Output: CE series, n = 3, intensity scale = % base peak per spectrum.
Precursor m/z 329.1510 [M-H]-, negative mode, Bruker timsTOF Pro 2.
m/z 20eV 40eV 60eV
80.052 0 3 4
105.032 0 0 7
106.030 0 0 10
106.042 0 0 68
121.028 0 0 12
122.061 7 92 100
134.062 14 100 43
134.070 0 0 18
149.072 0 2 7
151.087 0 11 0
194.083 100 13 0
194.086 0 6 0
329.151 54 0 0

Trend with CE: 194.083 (C10H12NO3-) dominant early, 122.061 (C7H8NO-) dominant late.
- Give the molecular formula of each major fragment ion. 194.083 C10H12NO3-, 151.087 C8H11N2O-, 134.062 C8H8NO-, 122.061 C7H8NO-, 121.028 C7H5O2-, 106.042 C7H6O-
- what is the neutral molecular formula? C18H22N2O4
- Name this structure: N-[(4,6-dimethyl-2-oxo-1,2-dihydropyridin-3-yl)methyl]-2-[(3-methoxyphenyl)methoxy]acetamide
- Structure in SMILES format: c1(COCC(=O)NCc2c(C)cc(C)[nH]c2=O)cccc(OC)c1
